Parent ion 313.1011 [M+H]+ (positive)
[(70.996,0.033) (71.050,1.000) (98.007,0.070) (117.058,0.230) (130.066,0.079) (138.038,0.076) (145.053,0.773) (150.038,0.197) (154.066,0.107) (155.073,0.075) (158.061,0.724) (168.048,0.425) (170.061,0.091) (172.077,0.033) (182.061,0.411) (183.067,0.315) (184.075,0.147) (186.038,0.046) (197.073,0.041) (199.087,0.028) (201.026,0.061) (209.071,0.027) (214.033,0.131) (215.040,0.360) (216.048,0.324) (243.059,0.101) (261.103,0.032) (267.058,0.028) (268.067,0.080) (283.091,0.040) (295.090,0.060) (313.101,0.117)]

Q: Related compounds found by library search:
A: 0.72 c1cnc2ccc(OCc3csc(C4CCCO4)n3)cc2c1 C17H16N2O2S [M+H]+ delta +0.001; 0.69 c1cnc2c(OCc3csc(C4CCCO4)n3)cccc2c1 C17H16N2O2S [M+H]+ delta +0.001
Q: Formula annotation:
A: C17H16N2O2S
Q: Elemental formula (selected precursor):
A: C17H17N2O2S+
Q: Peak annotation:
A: 168.048 C8H10NOS+; 158.061 C10H8NO+; 145.053 C9H7NO+; 117.058 C8H7N+; 71.050 C4H7O+
Q: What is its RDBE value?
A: 11
Q: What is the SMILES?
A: n1c(COc2cccc3ncccc23)csc1C1CCCO1
Q: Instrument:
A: Bruker timsTOF Pro 2
Q: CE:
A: 40 eV
Q: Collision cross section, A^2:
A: 175.8
